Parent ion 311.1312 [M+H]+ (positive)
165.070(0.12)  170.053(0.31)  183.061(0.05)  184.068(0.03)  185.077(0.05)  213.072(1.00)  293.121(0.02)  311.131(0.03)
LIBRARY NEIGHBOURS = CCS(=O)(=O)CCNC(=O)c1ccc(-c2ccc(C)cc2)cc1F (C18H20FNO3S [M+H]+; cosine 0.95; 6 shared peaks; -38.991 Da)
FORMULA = C17H15FN4O
FRAGMENTS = 213.072 C14H10FO+, 185.077 C13H10F+, 184.068 C13H9F+, 183.061 C13H8F+, 170.053 C12H7F+, 165.070 C13H9+
GROUPS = amide; benzene ring; aryl fluoride
SMILES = Cc1ccc(-c2ccc(C(=O)NCc3nnc[nH]3)c(F)c2)cc1
INSTRUMENT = Bruker timsTOF Pro 2
COLLISION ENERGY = stepped 20/40/60 eV
CCS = 180.7
